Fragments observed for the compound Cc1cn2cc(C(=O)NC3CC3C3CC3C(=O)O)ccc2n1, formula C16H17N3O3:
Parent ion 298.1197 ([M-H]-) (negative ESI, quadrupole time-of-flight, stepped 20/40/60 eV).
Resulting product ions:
129.045 11 C8H5N2-
130.056 3 C8H6N2-
131.062 100 C8H7N2-
173.071 3 C10H9N2O-
174.067 18 C9H8N3O-
185.057 2
198.068 2 C11H8N3O-
200.082 8 C11H10N3O-
213.089 3
226.099 36 C13H12N3O-
254.130 94 C15H16N3O-
280.109 20 C16H14N3O2-
298.120 80 C16H16N3O3-
